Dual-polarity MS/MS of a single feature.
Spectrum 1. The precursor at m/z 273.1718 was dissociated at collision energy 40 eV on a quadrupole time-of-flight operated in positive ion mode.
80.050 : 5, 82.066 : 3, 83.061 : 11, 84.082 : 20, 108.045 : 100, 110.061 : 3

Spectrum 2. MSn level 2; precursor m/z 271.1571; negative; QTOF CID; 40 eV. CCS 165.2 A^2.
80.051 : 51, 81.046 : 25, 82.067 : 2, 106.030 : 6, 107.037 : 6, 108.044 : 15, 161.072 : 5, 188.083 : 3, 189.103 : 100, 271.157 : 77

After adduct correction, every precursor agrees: 272.1645 from 273.1718 as [M+H]+; 272.1644 from 271.1571 as [M-H]-.
1. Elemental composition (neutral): C15H20N4O
2. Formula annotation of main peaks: from the [M+H]+ precursor, 110.061 C6H8NO+, 108.045 C6H6NO+, 84.082 C5H10N+, 83.061 C4H7N2+, 80.050 C5H6N+
3. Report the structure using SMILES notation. Cc1c[nH]cc1C(=O)N1CCCCC1c1ccnn1C
4. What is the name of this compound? 2-(1-methyl-1H-pyrazol-5-yl)-1-(4-methyl-1H-pyrrole-3-carbonyl)piperidine
